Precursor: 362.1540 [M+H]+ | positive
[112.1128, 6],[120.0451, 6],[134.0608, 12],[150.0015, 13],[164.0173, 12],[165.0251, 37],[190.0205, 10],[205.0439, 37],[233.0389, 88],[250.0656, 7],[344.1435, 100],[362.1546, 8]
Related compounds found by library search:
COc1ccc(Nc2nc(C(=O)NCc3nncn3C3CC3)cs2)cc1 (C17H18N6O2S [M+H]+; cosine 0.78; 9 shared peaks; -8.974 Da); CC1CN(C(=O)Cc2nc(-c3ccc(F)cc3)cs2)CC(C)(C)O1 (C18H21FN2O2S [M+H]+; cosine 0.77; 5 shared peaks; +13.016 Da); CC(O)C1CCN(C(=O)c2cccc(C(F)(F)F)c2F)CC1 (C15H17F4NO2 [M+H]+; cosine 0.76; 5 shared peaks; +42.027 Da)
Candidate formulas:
C18H23N3O3S (+2.0 ppm), C10H27N5O5S2 (+3.8 ppm), C16H20FN7S (-4.9 ppm), C11H26ClFN5O3P (+5.9 ppm), C9H22F2N7O4P (+7.8 ppm); 78 CHNOPSFCl formulas within 10 ppm
Provide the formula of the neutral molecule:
C18H23N3O3S
Write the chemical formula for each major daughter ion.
344.1435 C18H22N3O2S+; 250.0656 C11H12N3O2S+; 233.0389 C11H9N2O2S+; 205.0439 C10H9N2OS+; 190.0205 C9H6N2OS+; 165.0251 C8H7NOS+; 164.0173 C8H6NOS+; 150.0015 C7H4NOS+
Structure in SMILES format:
COc1ccc(Nc2nc(C(=O)N3CCCC3C(C)(C)O)cs2)cc1
Compound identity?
2-(1-{2-[(4-methoxyphenyl)amino]-1,3-thiazole-4-carbonyl}pyrrolidin-2-yl)propan-2-ol
Which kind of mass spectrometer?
Bruker timsTOF Pro 2
Collision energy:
20/40/60 eV combined
Collision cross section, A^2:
189.9
